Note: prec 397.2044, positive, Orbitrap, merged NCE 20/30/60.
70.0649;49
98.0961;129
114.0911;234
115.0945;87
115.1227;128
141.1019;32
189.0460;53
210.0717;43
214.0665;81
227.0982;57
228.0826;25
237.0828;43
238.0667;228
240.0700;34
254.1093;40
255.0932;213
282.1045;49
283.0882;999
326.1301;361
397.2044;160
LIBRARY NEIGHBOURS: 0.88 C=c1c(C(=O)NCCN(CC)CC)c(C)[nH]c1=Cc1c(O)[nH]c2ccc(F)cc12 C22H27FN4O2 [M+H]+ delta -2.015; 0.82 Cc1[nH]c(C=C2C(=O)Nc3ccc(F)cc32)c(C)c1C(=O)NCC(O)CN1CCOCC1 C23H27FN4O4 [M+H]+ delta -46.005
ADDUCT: [M+H]+
FORMULA: C22H25FN4O2
FRAGMENTS: 326.1301 C18H17FN3O2+; 283.0882 C16H12FN2O2+; 238.0667 C15H9FNO+
SMILES: Cc1[nH]c(C=C2C(=O)Nc3ccc(F)cc32)c(C)c1C(=O)NCCN1CCCC1
NAME: Toceranib
